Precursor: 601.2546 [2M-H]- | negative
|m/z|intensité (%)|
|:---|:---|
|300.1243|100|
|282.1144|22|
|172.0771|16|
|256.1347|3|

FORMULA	C17H19NO4
FRAGMENTS	300.1243 C17H18NO4-; 282.1144 C17H16NO3-; 172.0771 C11H10NO-
SMILES	CC(C)(CC(=O)NC(c1ccccc1)c1ccco1)C(=O)O
INSTRUMENT	Bruker timsTOF Pro 2
COLLISION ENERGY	40 eV
CCS	237.6
